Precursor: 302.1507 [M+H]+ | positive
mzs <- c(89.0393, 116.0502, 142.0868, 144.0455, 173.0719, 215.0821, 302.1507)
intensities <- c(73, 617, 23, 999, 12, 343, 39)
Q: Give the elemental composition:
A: C16H19N3O3
Q: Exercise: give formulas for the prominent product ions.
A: 215.0821 C12H11N2O2+, 144.0455 C9H6NO+, 116.0502 C8H6N+
Q: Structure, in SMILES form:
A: O=C(NCCC(=O)N1CCOCC1)c1cccc2[nH]ccc12
Q: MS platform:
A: Bruker timsTOF Pro 2
Q: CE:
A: stepped 20/40/60 eV
Q: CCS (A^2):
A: 173.3
